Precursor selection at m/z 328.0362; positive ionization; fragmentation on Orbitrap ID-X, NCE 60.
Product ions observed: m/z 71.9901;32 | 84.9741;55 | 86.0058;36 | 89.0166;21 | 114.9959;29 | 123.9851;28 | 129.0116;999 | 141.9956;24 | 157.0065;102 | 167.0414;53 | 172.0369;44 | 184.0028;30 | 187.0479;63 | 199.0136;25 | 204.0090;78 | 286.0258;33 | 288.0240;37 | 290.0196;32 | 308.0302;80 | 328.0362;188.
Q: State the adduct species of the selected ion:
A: [M+H]+
Q: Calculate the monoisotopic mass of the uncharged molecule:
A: 327.0289
Q: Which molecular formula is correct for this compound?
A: C13H8F3N3O2S
Q: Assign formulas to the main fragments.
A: 308.0302 C13H8F2N3O2S+; 290.0196 C13H6F2N3OS+; 288.0240 C13H7FN3O2S+
Q: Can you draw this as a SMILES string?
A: c1(C(F)(F)F)cccc(Nc2nc3[nH]c(O)cc(=O)c3s2)c1
